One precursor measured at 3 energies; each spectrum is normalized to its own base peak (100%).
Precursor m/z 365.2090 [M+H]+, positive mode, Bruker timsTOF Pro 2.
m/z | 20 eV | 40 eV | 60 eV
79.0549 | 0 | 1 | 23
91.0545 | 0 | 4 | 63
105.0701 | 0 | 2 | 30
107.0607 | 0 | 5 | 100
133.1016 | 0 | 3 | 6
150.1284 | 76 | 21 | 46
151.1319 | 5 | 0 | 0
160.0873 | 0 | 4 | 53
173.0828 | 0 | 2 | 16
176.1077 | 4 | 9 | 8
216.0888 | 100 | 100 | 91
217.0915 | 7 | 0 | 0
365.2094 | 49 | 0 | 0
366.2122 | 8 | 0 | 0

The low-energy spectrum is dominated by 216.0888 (C10H10N5O+), the high-energy spectrum by 107.0607 (C6H7N2+).
Formula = C20H24N6O
Smiles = Cc1cc(C)nc(-n2nccc2NC(=O)N2CC3C4C=CC(CC4)C3C2)n1
Name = N-[1-(4,6-dimethylpyrimidin-2-yl)-1H-pyrazol-5-yl]-4-azatricyclo[5.2.2.0,2,6]undec-8-ene-4-carboxamide
